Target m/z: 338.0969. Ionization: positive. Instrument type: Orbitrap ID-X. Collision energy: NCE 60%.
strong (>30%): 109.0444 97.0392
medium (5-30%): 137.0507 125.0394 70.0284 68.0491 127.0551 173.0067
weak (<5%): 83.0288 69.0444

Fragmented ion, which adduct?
[M+H]+
Composition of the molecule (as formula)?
C15H16FN3O3S
Annotated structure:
C1(Oc2ccncn2)CCN(S(=O)(=O)c2ccc(F)cc2C)C1
